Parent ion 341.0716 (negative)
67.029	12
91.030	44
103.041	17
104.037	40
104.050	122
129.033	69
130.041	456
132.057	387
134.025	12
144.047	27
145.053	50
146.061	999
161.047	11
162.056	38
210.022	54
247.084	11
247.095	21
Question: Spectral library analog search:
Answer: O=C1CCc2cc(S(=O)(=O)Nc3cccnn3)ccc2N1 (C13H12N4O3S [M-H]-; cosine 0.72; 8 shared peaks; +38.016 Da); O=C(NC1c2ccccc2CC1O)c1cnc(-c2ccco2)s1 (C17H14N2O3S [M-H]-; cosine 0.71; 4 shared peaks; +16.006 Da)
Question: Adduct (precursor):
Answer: [M-H]-
Question: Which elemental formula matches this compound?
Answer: C16H14N4O3S
Question: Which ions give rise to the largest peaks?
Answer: 210.022 C9H8NO3S-, 146.061 C9H8NO-, 132.057 C7H6N3-, 130.041 C7H4N3-, 104.050 C7H6N-
Question: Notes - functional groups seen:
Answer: lactam; aniline nitrogen; sulfonamide; benzene ring; pyrazole
Question: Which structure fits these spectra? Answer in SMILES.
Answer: O=C1CCc2cc(S(=O)(=O)Nc3ccc4cn[nH]c4c3)ccc2N1
Question: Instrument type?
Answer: Bruker timsTOF Pro 2
Question: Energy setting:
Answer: 60 eV
Question: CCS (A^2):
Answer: 196.0
